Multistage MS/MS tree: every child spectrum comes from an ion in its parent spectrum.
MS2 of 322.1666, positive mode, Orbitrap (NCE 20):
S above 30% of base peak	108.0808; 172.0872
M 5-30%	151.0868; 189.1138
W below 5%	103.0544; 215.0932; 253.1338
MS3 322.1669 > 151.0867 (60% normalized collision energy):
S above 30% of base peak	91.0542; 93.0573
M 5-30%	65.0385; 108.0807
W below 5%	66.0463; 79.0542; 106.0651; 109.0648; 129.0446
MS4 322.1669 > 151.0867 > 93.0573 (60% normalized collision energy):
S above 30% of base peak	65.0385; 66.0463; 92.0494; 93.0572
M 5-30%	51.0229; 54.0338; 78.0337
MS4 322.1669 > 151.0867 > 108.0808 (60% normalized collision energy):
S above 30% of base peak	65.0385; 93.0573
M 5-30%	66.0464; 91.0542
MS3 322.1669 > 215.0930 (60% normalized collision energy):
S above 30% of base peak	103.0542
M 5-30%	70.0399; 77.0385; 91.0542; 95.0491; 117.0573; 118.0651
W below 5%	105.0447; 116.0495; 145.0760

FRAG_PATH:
C18H20N5O+ -(C10H9N3)-> C8H11N2O+ -(C2H4NO)-> C6H7N+
C18H20N5O+ -(C10H9N3)-> C8H11N2O+ -(CHNO)-> C7H10N+
C18H20N5O+ -(C7H9N)-> C11H11N4O+
Adduct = [M+H]+
Formula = C18H19N5O
Smiles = Cc1cccc(NC(=O)NC(Cn2nccn2)c2ccccc2)c1
